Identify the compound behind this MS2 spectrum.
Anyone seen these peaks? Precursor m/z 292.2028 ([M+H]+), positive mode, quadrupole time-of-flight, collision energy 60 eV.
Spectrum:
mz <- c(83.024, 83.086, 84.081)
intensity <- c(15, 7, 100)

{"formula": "C16H25N3O2", "smiles": "Cc1noc(C2CCCCN2C(=O)CC(C)(C)C2CC2)n1"}
